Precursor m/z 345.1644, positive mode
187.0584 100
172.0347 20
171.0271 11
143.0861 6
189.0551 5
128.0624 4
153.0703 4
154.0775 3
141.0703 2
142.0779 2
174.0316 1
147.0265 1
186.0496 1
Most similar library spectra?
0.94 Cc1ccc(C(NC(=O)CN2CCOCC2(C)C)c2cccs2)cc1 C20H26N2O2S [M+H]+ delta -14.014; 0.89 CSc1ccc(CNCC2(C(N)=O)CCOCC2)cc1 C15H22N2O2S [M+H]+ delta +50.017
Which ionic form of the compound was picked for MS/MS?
[M+H]+
Formula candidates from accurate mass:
C19H24N2O2S (+3.7 ppm), C18H26ClFO3 (+4.9 ppm), C11H21ClN10O (-5.0 ppm), C12H27ClFN4O2P (+7.9 ppm), C12H21FN8OS (+8.2 ppm); 61 CHNOPSFCl formulas within 10 ppm
Which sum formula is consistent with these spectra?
C19H24N2O2S
Exercise: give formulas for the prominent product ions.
187.0584 C12H11S+, 172.0347 C11H8S+, 171.0271 C11H7S+
Structure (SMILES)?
Cc1ccc(C(NC(=O)CN2CCOC(C)C2)c2cccs2)cc1
MS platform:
Bruker timsTOF Pro 2
Which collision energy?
20/40/60 eV combined
Collision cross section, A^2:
190.7
